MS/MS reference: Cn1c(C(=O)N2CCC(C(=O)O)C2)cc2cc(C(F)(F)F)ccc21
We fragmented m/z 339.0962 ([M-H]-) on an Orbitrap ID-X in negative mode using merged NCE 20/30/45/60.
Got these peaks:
STRONG [over 30%] at m/z 198.053 [C10H7F3N-]	339.095 [C16H14F3N2O3-].
MEDIUM [5 to 30%] at m/z 183.012	196.038 [C10H5F3N-]	295.106 [C15H14F3N2O-].
WEAK [up to 5%] at m/z 178.047 [C10H6F2N-]	214.049 [C10H7F3NO-]	242.043.
